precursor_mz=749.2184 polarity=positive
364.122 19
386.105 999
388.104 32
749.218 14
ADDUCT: [2M+Na]+
NEUTRAL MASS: 363.1140
FORMULA: C18H21NO5S
PRECURSOR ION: C36H42N2NaO10S2+
INSTRUMENT: Bruker timsTOF Pro 2
COLLISION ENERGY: 20/40/60 eV combined
CCS: 269.2
